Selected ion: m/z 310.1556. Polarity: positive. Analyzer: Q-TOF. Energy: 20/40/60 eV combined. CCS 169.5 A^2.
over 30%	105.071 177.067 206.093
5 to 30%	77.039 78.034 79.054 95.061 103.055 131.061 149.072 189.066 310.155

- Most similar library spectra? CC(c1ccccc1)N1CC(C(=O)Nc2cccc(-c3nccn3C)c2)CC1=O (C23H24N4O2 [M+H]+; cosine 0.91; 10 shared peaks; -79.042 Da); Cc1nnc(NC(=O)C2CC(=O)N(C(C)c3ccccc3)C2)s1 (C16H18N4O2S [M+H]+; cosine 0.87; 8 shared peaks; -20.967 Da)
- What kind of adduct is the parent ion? [M+H]+
- Predicted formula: C18H19N3O2
- Precursor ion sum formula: C18H20N3O2+
- What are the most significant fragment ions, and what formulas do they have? 206.093 C10H12N3O2+; 177.067 C9H9N2O2+; 149.072 C8H9N2O+; 105.071 C8H9+; 95.061 C5H7N2+
- Diagnostic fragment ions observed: 77.039 = phenyl
- Which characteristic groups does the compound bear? amide, lactam, benzene ring, pyridine
- Elucidated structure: CC(c1ccccc1)N1CC(C(=O)Nc2ccccn2)CC1=O
- Name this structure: 5-oxo-1-(1-phenylethyl)-N-(pyridin-2-yl)pyrrolidine-3-carboxamide
